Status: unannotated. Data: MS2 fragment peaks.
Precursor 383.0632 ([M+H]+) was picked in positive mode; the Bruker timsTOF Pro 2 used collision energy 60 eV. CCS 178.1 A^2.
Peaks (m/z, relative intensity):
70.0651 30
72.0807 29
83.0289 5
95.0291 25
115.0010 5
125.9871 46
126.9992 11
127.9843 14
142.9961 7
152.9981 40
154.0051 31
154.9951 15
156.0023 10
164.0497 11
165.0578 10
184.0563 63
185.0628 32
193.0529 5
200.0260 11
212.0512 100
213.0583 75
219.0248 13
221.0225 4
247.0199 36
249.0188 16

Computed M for [M+H]+: 383.0632 - 1.0073 = 382.0559
10 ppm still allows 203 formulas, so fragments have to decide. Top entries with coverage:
C18H14N4O2S2 +0.3 ppm, 98%
C15H10ClF3N6O +0.7 ppm, 98%
C14H10F3N6O2P +1.1 ppm, 98%
C17H16ClFN2O3S +1.3 ppm, 99%
Highest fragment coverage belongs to C17H16ClFN2O3S, which deviates by +1.3 ppm and has RDBE 10.
Major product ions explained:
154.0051 C7H5ClNO+, loss of C10H12FNO2S
142.9961 C6H4FOS+, loss of C11H13ClN2O2
95.0291 C6H4F+, loss of C11H13ClN2O3S
72.0807 C4H10N+, loss of C13H7ClFNO3S
70.0651 C4H8N+, loss of C13H9ClFNO3S; pyrrolinium (proline/pyrrolidine immonium)
Substructures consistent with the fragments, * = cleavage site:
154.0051 *Nc1cc(Cl)ccc1C(*)=O
95.0291 *c1ccccc1F
72.0807 *N1CCCC1
70.0651 *N1CCCC1
The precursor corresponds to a C17H16ClFN2O3S species with structure O=C(c1ccc(Cl)cc1NS(=O)(=O)c1ccccc1F)N1CCCC1.
